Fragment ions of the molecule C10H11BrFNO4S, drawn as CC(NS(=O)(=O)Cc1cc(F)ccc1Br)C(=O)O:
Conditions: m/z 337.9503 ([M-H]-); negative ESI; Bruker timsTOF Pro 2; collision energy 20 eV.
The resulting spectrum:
78.9191 / 4 Br- | 88.0410 / 10 C3H6NO2- | 186.9561 / 69 C7H5BrF- | 250.9182 / 23 C7H5BrFO2S- | 255.9786 / 2 | 257.9929 / 27 | 265.9289 / 26 C7H6BrFNO2S- | 337.9506 / 100 C10H10BrFNO4S-
Ion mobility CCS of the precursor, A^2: 159.1
